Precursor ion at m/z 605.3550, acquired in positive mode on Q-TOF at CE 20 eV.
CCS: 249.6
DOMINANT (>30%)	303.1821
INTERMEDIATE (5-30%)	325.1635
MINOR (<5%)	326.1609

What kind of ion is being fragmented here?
[2M+H]+
Proposed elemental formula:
C16H22N4O2
Annotated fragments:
303.1821 C16H23N4O2+
